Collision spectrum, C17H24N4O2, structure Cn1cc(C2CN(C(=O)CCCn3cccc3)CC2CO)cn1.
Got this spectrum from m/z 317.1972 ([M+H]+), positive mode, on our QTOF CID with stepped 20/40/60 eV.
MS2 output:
80.0495   3; 94.0653   4; 95.0604   12; 98.0602   15; 106.0652   2; 118.0652   2; 121.0763   12; 135.0921   7; 136.0761   9; 147.0921   6; 153.1029   4; 165.1027   3; 182.1293   9; 250.1556   100; 317.1975   12
